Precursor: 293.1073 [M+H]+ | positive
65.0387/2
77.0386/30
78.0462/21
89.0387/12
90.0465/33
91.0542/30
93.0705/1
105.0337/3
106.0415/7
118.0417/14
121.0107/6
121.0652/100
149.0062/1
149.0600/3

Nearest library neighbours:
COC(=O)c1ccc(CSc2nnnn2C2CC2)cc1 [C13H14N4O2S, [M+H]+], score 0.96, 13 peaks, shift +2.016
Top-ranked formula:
C13H16N4O2S
Top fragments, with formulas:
121.0652 C8H9O+, 91.0542 C7H7+, 90.0465 C7H6+, 78.0462 C6H6+, 77.0386 C6H5+
Ring/double-bond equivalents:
8
Tentative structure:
n1nnc(SCc2ccc(C(=O)OC)cc2)n1C(C)C
MS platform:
Bruker timsTOF Pro 2
Energy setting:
60 eV
Collision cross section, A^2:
167.2
